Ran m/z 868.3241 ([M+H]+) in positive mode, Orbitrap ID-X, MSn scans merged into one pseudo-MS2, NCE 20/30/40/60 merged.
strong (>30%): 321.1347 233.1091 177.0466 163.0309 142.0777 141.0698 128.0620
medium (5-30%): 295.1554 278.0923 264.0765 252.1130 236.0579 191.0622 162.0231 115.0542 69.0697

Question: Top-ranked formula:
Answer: C45H50ClN7O7S
Question: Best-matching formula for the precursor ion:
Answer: C45H51ClN7O7S+
Question: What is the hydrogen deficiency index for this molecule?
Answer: 24
Question: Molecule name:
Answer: Venetoclax
Question: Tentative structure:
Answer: CC1(C)CCC(CN2CCN(c3ccc(C(=O)NS(=O)(=O)c4ccc(NCC5CCOCC5)c([N+](=O)[O-])c4)c(Oc4cnc5[nH]ccc5c4)c3)CC2)=C(c2ccc(Cl)cc2)C1
